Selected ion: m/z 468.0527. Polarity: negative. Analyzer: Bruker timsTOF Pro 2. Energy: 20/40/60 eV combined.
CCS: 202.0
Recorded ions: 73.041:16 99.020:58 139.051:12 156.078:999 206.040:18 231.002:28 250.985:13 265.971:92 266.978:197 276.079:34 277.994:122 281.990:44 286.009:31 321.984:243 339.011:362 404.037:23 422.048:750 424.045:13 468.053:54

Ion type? [M+HCOO]-
Determine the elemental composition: C19H16Cl2FN3O3
Best-matching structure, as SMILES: NC(=O)CN1CCN(C(=O)c2ccc(F)cc2-c2ccc(Cl)c(Cl)c2)CC1=O
